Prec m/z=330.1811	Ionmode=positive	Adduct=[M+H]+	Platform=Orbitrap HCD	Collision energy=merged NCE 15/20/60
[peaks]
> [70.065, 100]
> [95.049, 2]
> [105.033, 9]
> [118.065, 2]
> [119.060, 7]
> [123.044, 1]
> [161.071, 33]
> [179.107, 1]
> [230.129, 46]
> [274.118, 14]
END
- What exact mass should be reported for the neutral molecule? 329.1739
- Precursor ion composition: C18H24N3O3+
- Which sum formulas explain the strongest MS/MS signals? 230.129 C13H16N3O+; 161.071 C9H9N2O+; 70.065 C4H8N+
- Any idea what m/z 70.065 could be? C4H8N+
- Which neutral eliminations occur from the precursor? C5H8O2 (C5H8O2 (Boc group as isobutene + CO2)) to 230.129
- What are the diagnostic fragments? 70.065 = pyrrolinium (proline/pyrrolidine immonium)
- Which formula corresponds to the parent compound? C18H23N3O3
- Count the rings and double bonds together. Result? 9
- Functional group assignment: carbamate, benzene ring, pyrrolidine
- Structure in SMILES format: O(C(=O)N1CCCC1Cc1nnc(-c2ccccc2)o1)C(C)(C)C
